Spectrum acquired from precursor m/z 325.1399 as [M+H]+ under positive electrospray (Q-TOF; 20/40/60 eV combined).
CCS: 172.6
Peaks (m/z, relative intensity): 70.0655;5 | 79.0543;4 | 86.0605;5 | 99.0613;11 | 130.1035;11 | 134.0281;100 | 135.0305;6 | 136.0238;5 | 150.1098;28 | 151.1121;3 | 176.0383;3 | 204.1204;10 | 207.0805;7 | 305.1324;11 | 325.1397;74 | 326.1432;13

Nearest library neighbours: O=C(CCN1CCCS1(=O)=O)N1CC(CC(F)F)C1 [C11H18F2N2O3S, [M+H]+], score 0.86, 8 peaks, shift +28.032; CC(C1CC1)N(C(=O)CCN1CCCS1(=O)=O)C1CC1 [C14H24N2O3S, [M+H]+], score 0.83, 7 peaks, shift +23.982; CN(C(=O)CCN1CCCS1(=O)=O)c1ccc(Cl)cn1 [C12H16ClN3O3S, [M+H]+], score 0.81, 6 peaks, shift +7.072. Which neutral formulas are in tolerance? C11H16F4N6O (+1.4 ppm), C15H20N2O6 (+1.5 ppm), C13H22F2N2O3S (+2.2 ppm), C18H25ClOS (+3.6 ppm), C13H25FN2O2S2 (-4.7 ppm); 49 CHNOPSFCl formulas within 10 ppm. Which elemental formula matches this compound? C13H22F2N2O3S. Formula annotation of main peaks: 150.1098 C7H14F2N+, 134.0281 C4H8NO2S+, 99.0613 C6H8F+. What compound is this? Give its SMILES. CN(C(=O)CCN1CCCS1(=O)=O)C1CCC(F)(F)CC1.
